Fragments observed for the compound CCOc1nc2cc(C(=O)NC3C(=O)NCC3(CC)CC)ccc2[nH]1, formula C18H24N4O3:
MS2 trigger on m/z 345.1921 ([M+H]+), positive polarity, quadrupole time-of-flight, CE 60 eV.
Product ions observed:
intense, above 30% of base peak: [105.0453 [C6H5N2+], 133.0403 [C7H5N2O+], 161.0352 [C8H5N2O2+]]
faint, below 5%: [78.0347 [C5H4N+], 146.0481 [C8H6N2O+]]
Ion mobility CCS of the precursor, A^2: 188.5
